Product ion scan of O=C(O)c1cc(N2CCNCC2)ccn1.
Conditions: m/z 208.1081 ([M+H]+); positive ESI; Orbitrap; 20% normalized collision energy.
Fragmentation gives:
strong (>30%): 164.1183 180.1133 208.1081
weak (<5%): 121.0760
